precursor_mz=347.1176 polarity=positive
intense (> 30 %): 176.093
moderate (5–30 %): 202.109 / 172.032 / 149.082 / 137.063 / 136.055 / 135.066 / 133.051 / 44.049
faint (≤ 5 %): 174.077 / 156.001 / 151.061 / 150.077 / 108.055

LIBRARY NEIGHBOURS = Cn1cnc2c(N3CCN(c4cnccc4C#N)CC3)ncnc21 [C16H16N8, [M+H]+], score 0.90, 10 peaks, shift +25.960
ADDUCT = [M+H]+
FORMULA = C16H16ClFN6
FRAGMENTS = 202.109 C10H12N5+, 176.093 C8H10N5+, 172.032 C8H8ClFN+, 156.001 C7H4ClFN+, 136.055 C8H7FN+, 135.066 C6H7N4+, 133.051 C6H5N4+, 44.049 C2H6N+
SMILES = Cn1cnc2c(N3CCN(c4ccc(F)c(Cl)c4)CC3)ncnc21
INSTRUMENT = Orbitrap ID-X
COLLISION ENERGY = NCE 60
